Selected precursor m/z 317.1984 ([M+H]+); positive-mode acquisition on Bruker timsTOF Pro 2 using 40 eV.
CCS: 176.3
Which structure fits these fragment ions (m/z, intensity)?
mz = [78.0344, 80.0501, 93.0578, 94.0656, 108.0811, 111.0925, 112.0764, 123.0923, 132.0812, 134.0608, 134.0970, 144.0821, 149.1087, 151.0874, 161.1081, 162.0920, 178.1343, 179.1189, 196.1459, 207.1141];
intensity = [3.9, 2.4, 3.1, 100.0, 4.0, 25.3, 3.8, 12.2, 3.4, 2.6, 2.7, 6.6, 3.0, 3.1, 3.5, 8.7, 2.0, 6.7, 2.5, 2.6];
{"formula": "C17H24N4O2", "smiles": "c1ccn(C(C)C(=O)NC2CCOC2c2c(C)nn(C)c2C)c1"}
